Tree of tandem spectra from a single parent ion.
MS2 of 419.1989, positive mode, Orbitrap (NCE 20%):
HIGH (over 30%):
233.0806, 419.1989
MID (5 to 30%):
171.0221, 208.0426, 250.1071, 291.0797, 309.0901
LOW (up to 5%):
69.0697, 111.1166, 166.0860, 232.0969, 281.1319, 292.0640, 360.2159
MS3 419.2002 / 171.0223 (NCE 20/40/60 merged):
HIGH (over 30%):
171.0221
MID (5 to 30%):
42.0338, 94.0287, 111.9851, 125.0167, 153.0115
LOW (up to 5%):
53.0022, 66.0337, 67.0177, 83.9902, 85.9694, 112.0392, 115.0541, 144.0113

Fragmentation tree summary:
C22H31N2O4S+, minus C16H24O2 gives C6H7N2O2S+
adduct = [M+H]+
formula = C22H30N2O4S
smiles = COc1ccc(OC)c(C2NC(=S)NC(C)=C2C(=O)OC2CCC(C)C(C)C2)c1
